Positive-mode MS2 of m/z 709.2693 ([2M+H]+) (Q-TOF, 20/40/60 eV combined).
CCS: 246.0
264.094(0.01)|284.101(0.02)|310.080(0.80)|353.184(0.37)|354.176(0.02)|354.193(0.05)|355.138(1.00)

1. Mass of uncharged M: 354.1304
2. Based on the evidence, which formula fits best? C16H17F3N4O2
3. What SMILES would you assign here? CCNC(=O)c1ccc(C)c(NC(=O)c2ccnn2CC(F)(F)F)c1
